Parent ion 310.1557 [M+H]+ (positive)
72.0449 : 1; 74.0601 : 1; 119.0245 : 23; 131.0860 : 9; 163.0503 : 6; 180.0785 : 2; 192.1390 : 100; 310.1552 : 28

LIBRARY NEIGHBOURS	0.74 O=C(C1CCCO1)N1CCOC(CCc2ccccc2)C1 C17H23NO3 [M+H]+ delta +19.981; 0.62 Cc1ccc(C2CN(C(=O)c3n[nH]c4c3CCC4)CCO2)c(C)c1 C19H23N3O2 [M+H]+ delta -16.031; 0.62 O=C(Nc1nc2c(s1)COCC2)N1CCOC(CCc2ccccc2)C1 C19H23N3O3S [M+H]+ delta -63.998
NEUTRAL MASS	309.1477
CANDIDATE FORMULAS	C18H19N3O2 (+2.3 ppm), C8H17F2N9O2 (+3.5 ppm), C13H20ClN7 (+5.0 ppm), C13H17F2N7 (-9.5 ppm); 26 CHNOPSFCl formulas within 10 ppm
FORMULA	C18H19N3O2
SMILES	N#Cc1cc(C(=O)N2CCOC(CCc3ccccc3)C2)c[nH]1
NAME	4-[2-(2-phenylethyl)morpholine-4-carbonyl]-1H-pyrrole-2-carbonitrile
INSTRUMENT	Bruker timsTOF Pro 2
COLLISION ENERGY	20 eV
CCS	173.1
